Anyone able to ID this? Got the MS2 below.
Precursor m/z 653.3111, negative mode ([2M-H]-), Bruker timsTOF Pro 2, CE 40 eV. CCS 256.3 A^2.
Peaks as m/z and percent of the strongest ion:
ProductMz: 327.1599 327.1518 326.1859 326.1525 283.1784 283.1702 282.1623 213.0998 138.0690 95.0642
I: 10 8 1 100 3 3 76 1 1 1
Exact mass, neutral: 327.1583. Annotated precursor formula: C36H41N6O6-. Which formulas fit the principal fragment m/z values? 326.1525 C18H20N3O3-, 282.1623 C17H20N3O-. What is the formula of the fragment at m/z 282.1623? C17H20N3O-. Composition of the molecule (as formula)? C18H21N3O3. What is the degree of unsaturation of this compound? 10. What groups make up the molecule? carboxylic acid; amide; benzene ring; piperidine; pyrazole. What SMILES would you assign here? CCc1cc(C(=O)N2CCC(c3ccccc3C(=O)O)CC2)n[nH]1. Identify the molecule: 2-[1-(5-ethyl-1H-pyrazole-3-carbonyl)piperidin-4-yl]benzoic acid.
